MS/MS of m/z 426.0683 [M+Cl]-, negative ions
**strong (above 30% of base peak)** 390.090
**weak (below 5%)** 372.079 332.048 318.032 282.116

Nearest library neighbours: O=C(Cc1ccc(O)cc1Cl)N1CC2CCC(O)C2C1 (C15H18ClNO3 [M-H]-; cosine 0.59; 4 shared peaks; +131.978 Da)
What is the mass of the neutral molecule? 391.0987
Candidate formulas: C20H19ClFNO4 (+0.6 ppm), C15H22ClF4NO2S (-1.8 ppm), C12H17F4N3O7 (-3.5 ppm), C16H12F3N7O2 (-4.0 ppm), C12H16F2N7O4P (+5.0 ppm); 75 CHNOPSFCl formulas within 5 ppm
What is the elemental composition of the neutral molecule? C20H19ClFNO4
Identify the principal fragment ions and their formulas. 390.090 C20H18ClFNO4-
Losses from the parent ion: ClH (hydrogen chloride) to 390.090
Groups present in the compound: amide; ketone; alcohol; benzene ring; aryl fluoride; aryl chloride
Elucidated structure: CC(=O)c1ccc2c(c1)C(NC(=O)c1ccc(F)c(Cl)c1)C(O)C(C)(C)O2
Which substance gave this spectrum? Tonabersat
MS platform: Orbitrap ID-X
CE: 20% (normalized)
